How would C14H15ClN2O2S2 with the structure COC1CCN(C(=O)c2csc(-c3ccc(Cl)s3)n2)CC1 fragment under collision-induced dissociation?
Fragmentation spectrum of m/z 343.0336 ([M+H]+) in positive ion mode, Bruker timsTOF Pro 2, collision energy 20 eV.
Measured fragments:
<5%: 245.946 | >30%: 227.934; 256.961; 311.008; 343.035
